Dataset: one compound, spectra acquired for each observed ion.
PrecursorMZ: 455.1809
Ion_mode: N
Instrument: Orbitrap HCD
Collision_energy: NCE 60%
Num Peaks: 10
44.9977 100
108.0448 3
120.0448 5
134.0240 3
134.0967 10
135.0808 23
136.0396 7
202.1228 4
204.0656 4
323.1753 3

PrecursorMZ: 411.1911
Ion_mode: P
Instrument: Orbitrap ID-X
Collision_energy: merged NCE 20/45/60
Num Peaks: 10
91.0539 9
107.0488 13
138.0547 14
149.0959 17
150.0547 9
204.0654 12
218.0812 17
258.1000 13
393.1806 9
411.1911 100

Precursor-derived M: 410.1827 from 455.1809 as [M+HCOO]-; 410.1838 from 411.1911 as [M+H]+.
- Give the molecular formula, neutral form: C23H26N2O5
- What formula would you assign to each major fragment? from the [M+H]+ precursor, 258.1000 C14H14N2O3+, 218.0812 C12H12NO3+, 149.0959 C10H13O+, 138.0547 C7H8NO2+, 107.0488 C7H7O+
- Canonical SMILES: CC(C)c1ccc(OCC(=O)NCC2CC(=O)N(c3ccc4c(c3)OCO4)C2)cc1
